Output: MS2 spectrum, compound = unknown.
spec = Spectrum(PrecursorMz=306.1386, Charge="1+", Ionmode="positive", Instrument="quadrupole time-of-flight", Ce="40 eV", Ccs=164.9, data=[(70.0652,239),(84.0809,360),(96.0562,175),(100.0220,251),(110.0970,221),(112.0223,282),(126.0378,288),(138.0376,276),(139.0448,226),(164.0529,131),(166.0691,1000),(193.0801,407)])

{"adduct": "[M+H]+", "formula": "C14H19N5OS", "smiles": "Cc1csc(C2CCCCN2C(=O)C(C)n2cncn2)n1"}
